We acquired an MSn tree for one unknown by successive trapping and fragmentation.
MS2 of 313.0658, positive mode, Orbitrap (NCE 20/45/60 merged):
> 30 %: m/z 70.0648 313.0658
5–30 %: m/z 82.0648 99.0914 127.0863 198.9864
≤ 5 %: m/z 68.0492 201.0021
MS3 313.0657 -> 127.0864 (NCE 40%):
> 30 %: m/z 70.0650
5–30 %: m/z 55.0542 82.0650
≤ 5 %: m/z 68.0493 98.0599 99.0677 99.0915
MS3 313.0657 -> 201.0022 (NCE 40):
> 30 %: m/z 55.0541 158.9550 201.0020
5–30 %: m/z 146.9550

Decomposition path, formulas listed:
C12H18BrN4O+ -(C6H7BrN2)-> C6H11N2O+
C12H18BrN4O+ -(C5H8N2O)-> C7H10BrN2+
1. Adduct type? [M+H]+
2. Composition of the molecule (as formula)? C12H17BrN4O
3. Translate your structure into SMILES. O=C1NCCCC1N1CC(Cn2cc(Br)cn2)C1
